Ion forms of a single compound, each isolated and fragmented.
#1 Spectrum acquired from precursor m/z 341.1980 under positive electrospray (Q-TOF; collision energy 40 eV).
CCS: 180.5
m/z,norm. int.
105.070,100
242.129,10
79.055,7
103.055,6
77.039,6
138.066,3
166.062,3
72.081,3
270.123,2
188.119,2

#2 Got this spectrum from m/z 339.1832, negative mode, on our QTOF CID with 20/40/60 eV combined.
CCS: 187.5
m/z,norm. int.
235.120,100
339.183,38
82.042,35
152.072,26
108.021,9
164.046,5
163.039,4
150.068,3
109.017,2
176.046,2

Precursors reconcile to 340.1907 from 341.1980 as [M+H]+; 340.1905 from 339.1832 as [M-H]-.
- Chemical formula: C19H24N4O2
- Assigned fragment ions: from the [M+H]+ precursor, 242.129 C14H16N3O+, 105.070 C8H9+, 103.055 C8H7+, 79.055 C6H7+, 77.039 C6H5+
- SMILES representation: CC(C)N1CC(C(=O)Nc2ccnn2CCc2ccccc2)CC1=O
